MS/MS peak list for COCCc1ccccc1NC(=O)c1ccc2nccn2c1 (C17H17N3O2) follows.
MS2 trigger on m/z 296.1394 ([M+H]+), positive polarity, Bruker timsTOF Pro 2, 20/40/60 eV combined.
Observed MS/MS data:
(296.140 m/z, 100)
(222.103 m/z, 30)
(118.053 m/z, 27)
(117.045 m/z, 17)
(145.040 m/z, 13)
(208.087 m/z, 7)
(264.113 m/z, 7)
(78.034 m/z, 6)
(95.061 m/z, 6)
(129.058 m/z, 5)
(147.056 m/z, 4)
(246.103 m/z, 4)
(154.065 m/z, 3)
(130.065 m/z, 3)
(167.072 m/z, 3)
(168.080 m/z, 3)
(207.088 m/z, 3)
(195.092 m/z, 3)
(155.072 m/z, 3)
(166.066 m/z, 2)
Ion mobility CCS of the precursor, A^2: 173.7
